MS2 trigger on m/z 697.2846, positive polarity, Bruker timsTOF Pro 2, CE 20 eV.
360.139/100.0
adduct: [2M+Na]+
neutral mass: 337.1489
formula: C18H21F2NO3
